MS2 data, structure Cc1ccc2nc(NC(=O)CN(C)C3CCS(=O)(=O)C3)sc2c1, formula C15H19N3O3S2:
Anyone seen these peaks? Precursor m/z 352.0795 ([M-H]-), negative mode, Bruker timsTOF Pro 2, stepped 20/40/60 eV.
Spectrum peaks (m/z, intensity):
+++ (>30%):
163.034 [C8H7N2S-] 234.071 [C11H12N3OS-] 352.079 [C15H18N3O3S2-]
++ (5-30%):
148.023 [C8H6NS-] 260.086 [C13H14N3OS-]
+ (<5%):
136.022 [C7H6NS-] 162.026 [C8H6N2S-]
CCS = 185.8
